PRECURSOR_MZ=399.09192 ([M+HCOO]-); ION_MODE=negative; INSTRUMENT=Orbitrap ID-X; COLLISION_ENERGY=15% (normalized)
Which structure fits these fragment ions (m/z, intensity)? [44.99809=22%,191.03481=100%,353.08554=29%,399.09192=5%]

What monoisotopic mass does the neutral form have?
354.0951
What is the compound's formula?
C16H18O9
Determine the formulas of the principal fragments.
353.08554 C16H17O9-, 191.03481 C10H7O4-, 44.99809 CHO2-
Natural-product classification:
Polyketides > Chromanes > Chromones
Give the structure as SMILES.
Cc1cc(=O)c2c(O)cc(OC3OC(CO)C(O)C(O)C3O)cc2o1
Record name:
Undulatoside A
Organisms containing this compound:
Sinoadina racemosa, Pancratium biflorum and 1 more
